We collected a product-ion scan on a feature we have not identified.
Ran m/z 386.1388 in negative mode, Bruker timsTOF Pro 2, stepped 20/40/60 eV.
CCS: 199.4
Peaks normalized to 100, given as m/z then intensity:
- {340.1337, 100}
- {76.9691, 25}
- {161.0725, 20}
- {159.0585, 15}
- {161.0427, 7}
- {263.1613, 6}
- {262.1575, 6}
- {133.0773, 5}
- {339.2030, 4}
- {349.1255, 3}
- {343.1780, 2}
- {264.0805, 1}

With [M+HCOO]- as the ion type, we get M = 386.1388 - 44.9982 = 341.1406.
Formula: C15H23N3O4S, -1.0 ppm, RDBE 6 (one of 54 candidates at 10 ppm).
Interpreting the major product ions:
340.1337 C15H22N3O4S-, loss of formic acid from the adduct (CH2O2)
262.1575 C14H20N3O2-, loss of C2H4O4S
161.0725 C9H9N2O-, loss of C7H15NO5S
133.0773 C8H9N2-, loss of C8H15NO6S
76.9691 CHO2S-, loss of C15H23N3O4
Candidate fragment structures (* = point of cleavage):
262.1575 *N(C)c1cccc(CNC(=O)N2CCC(OC)C2)c1
161.0725 *C(=O)NCc1cccc(N(*)C)c1
133.0773 *NCc1cccc(N(*)C)c1
76.9691 *S(C)(=O)=O
All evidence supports C15H23N3O4S with the connectivity COC1CCN(C(=O)NCc2cccc(N(C)S(C)(=O)=O)c2)C1.
